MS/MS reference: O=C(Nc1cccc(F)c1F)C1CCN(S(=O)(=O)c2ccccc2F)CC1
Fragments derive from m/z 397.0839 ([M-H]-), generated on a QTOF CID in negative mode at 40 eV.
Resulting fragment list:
mz = { 174.0031,153.9968,95.0309,128.0316,337.0658,158.9925,357.0725,110.0415 };
intensity = { 100.0,20.2,17.2,16.3,13.3,13.1,7.7,6.4 };
